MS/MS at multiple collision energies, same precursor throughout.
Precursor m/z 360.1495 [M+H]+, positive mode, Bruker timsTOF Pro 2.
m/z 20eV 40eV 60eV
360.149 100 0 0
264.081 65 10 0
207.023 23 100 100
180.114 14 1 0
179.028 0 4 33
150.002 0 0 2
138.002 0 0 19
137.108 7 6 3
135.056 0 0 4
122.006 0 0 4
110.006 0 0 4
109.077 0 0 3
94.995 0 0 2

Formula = C17H21N5O2S
Smiles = Cc1cc(C)n(CCCNC(=O)c2sc3ncn(C)c(=O)c3c2C)n1
Name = N-[3-(3,5-dimethyl-1H-pyrazol-1-yl)propyl]-3,5-dimethyl-4-oxo-3H,4H-thieno[2,3-d]pyrimidine-6-carboxamide
